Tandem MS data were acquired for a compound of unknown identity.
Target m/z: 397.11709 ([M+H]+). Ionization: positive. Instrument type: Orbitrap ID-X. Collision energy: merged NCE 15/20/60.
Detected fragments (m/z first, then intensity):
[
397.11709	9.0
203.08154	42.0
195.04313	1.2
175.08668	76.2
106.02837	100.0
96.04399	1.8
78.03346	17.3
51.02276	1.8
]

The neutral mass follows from [M+H]+ as 397.11709 - 1.0073 = 396.1098 Da.
97 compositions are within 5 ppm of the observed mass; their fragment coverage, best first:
C19H16F4N2O3 +0.3 ppm, 100%
C18H17N6O3P -0.4 ppm, 100%
C19H17ClN6O2 -0.9 ppm, 100%
C17H13FN8O3 +0.9 ppm, 100%
C16H20N4O6S -1.4 ppm, 100%
In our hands C19H17ClN6O2 and C19H16F4N2O3 covered the product ions equally; we went with C19H17ClN6O2 (-0.9 ppm, RDBE 14).
Interpretation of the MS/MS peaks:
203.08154 C11H11N2O2+, loss of C8H7ClN4
175.08668 C10H11N2O+, loss of C9H7ClN4O
106.02837 C6H4NO+, loss of C13H14ClN5O
78.03346 C5H4N+, loss of C14H14ClN5O2
Conclusion: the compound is O=C(Nc1ccn(-c2ncccc2Cl)n1)C1CCCN1C(=O)c1ccncc1, formula C19H17ClN6O2.
Why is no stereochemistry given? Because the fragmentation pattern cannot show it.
